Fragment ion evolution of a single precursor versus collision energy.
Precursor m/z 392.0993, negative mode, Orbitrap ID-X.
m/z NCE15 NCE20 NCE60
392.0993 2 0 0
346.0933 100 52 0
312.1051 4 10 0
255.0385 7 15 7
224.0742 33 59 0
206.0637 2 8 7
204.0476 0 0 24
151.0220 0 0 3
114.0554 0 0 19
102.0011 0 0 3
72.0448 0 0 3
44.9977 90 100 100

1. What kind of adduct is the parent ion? [M+HCOO]-
2. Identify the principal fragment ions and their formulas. 346.0933 C18H20NO2S2-; 255.0385 C11H13NO2S2-; 224.0742 C11H14NO2S-; 204.0476 C11H10NOS-; 114.0554 C5H8NO2-
3. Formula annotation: C18H21NO2S2
4. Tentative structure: O=C(CSCc1ccccc1)NCC1(O)CCCc2sccc21
